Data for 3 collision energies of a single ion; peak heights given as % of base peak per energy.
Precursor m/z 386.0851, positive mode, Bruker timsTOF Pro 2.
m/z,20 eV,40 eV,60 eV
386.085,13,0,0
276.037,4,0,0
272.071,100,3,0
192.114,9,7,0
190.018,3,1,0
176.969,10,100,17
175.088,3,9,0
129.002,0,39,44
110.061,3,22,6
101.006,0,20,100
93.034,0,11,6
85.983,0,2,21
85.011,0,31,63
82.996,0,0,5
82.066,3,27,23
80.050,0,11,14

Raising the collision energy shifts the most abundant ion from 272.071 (C10H14N3O4S+) to 101.006 (C4H5OS+).
- Precursor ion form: [M+H]+
- Major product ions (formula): 272.071 C10H14N3O4S+, 176.969 C5H5O3S2+, 101.006 C4H5OS+, 85.011 C4H5S+, 82.066 C5H8N+, 80.050 C5H6N+
- Predicted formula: C15H19N3O5S2
- Structure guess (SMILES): COc1ccsc1S(=O)(=O)NCC1CCC(c2nc(C3CC3)no2)O1
